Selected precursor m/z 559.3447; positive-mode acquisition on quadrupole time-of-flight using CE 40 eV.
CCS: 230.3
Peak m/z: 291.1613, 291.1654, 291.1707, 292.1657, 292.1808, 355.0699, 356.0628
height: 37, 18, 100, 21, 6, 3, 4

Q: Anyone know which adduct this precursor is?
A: [2M+Na]+
Q: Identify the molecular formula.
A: C14H24N2O3
